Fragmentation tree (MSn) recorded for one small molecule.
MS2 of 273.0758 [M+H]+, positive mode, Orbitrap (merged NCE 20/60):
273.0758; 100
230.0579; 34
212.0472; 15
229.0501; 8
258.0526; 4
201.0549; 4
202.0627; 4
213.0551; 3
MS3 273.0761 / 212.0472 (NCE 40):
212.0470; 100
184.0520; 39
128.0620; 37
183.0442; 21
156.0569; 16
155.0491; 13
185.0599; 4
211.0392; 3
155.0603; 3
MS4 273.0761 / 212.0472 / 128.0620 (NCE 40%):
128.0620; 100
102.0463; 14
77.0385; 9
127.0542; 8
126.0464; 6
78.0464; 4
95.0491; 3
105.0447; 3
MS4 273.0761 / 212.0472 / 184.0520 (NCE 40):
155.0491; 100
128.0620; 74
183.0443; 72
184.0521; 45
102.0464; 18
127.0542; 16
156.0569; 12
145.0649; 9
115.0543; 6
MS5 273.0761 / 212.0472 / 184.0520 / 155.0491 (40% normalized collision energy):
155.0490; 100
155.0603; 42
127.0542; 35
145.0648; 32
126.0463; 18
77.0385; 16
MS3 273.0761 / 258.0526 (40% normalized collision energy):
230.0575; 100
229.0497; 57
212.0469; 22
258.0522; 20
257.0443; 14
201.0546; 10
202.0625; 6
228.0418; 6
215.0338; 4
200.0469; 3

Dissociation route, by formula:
C15H13O5+, minus C2H5O2 gives C13H8O3+, minus CO gives C12H8O2+, minus CHO gives C11H7O+
C15H13O5+, minus CH3 gives C14H10O5+
{"formula": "C15H12O5", "np_class": "Polyketides / Xanthones", "smiles": "COc1cc(O)c2c(=O)c3c(C)cc(O)cc3oc2c1", "name": "Griseoxanthone C", "reported_from": "Penicillium griseofulvum, Penicillium concentricum, Penicillium canescens"}
